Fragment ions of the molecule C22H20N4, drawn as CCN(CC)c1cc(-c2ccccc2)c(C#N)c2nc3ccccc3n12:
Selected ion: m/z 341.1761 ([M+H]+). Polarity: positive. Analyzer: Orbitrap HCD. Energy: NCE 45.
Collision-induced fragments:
above 30% of base peak: 297.113 [C19H13N4+]
5-30%: 311.129 [C20H15N4+] / 313.145 [C20H17N4+] / 341.176 [C22H21N4+]
below 5%: 269.094 [C18H11N3+] / 312.137 [C20H16N4+]
